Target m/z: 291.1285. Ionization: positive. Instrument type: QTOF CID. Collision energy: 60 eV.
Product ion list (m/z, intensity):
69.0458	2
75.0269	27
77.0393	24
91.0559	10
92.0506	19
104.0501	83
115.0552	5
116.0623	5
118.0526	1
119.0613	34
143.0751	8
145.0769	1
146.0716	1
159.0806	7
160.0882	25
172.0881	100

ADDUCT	[M+H]+
NEUTRAL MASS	290.1201
FORMULA	C14H18N4OS
SMILES	CSC(C)C(=O)NCCc1nc(-c2ccccc2)n[nH]1
NAME	2-(methylsulfanyl)-N-[2-(3-phenyl-1H-1,2,4-triazol-5-yl)ethyl]propanamide
